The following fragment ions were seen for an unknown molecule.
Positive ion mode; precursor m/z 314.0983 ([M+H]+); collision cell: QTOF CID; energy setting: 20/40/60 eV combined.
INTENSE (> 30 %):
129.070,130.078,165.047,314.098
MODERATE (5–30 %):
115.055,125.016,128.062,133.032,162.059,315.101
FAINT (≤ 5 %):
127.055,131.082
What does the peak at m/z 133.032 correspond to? C5H9O2S+. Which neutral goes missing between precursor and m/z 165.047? C5H11NO2S. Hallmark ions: 125.016 = chlorobenzyl. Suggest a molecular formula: C15H20ClNO2S. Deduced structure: O=S1(=O)CCC(CN2CCCC2c2ccccc2Cl)C1. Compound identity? 3-{[2-(2-chlorophenyl)pyrrolidin-1-yl]methyl}-1lambda6-thiolane-1,1-dione.
